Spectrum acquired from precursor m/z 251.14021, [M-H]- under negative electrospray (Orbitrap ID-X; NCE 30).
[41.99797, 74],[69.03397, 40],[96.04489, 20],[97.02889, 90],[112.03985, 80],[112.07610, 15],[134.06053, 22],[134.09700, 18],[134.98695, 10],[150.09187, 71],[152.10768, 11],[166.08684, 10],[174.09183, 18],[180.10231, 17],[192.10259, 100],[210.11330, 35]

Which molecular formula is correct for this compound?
C13H20N2O3
Identify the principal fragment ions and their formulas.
210.11330 C11H16NO3-, 192.10259 C11H14NO2-, 112.07610 C6H10NO-, 112.03985 C5H6NO2-, 97.02889 C5H5O2-, 96.04489 C5H6NO-, 69.03397 C4H5O-, 41.99797 CNO-
Ring/double-bond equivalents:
5
Candidate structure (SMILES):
Cc1noc(C)c1CC(=O)NC1(CO)CCCC1
